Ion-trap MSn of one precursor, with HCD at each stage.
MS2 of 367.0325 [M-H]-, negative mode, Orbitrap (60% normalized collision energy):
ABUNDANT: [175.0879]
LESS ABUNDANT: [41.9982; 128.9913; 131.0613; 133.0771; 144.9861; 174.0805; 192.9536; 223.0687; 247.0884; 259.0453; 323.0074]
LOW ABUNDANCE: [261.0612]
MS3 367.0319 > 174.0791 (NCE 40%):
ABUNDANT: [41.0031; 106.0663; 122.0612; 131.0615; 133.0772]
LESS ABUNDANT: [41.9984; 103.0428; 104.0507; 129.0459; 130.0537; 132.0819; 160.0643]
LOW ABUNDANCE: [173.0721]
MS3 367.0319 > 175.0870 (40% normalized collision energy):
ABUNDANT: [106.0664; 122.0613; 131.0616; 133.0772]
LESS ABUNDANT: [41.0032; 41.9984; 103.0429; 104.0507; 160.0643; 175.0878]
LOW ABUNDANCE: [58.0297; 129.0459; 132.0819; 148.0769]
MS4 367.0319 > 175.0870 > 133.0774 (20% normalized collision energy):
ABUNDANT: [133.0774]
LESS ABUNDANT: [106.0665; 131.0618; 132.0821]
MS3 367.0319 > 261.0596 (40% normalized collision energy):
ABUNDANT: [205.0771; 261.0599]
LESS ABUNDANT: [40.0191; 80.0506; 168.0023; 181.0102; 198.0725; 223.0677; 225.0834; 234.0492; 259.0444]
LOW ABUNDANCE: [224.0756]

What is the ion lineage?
C16H13ClFN2O3S- -(C6H3ClFO2S)-> C10H10N2O-
C16H13ClFN2O3S- -(C6H2ClFO2S)-> C10H11N2O- -(C2H2O)-> C8H9N2-
- Candidate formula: C16H14ClFN2O3S
- SMILES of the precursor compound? c1(Cl)cc(F)cc(S(=O)(=O)Nc2ccc3c(c2)CN(C(C)=O)C3)c1
